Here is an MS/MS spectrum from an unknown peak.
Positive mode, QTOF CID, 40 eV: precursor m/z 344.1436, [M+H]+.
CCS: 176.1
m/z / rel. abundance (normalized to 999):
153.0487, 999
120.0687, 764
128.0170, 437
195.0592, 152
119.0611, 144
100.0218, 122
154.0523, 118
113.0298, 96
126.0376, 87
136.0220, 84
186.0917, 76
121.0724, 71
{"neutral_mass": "343.1354", "precursor_ion": "C18H22N3O2S+", "fragments": "195.0592 C9H11N2OS+; 153.0487 C7H9N2S+; 136.0220 C7H6NS+; 100.0218 C4H6NS+", "formula": "C18H21N3O2S", "rdbe": "10", "groups": "amide, aniline nitrogen, benzene ring, thiazole", "smiles": "CC(=O)N(c1nc(CN2c3ccccc3OCC2C)cs1)C1CC1"}
